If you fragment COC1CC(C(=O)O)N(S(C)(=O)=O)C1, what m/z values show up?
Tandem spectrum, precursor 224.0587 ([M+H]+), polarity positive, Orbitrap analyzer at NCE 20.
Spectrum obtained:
- dominant: 146.0268 / 178.0532
- intermediate: 100.0754
- minor: 68.0492
